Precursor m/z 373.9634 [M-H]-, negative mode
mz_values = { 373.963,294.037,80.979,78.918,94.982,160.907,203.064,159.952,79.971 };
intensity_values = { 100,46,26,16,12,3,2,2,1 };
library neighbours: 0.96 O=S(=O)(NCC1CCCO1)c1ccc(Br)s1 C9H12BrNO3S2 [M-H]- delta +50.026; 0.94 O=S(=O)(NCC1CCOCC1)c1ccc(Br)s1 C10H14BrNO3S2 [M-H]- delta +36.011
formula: C12H14BrN3O2S2
fragments: 294.037 C12H12N3O2S2-; 80.979 C4HS-; 78.918 Br-
neutral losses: BrH (hydrogen bromide) to 294.037
groups: sulfonamide, thiophene, imidazole, aryl bromide
smiles: O=S(=O)(NCC1CCn2ccnc2C1)c1ccc(Br)s1
name: 5-bromo-N-({5H,6H,7H,8H-imidazo[1,2-a]pyridin-7-yl}methyl)thiophene-2-sulfonamide
instrument: Bruker timsTOF Pro 2
collision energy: 20/40/60 eV combined
ccs: 251.5
